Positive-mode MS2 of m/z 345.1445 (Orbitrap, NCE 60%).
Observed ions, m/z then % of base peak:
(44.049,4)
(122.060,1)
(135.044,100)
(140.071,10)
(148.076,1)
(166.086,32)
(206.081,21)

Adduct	[M+H]+
Neutral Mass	344.1372
Precursor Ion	C18H21N2O5+
Fragments	206.081 C11H12NO3+; 166.086 C9H12NO2+; 135.044 C8H7O2+
Diagnostic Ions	135.044 = methylenedioxybenzyl or methoxybenzoyl
Formula	C18H20N2O5
Rdbe	10
Groups	amide; methoxy; benzene ring; pyridine
Smiles	COc1cc(C)n(CCNC(=O)Cc2ccc3c(c2)OCO3)c(=O)c1
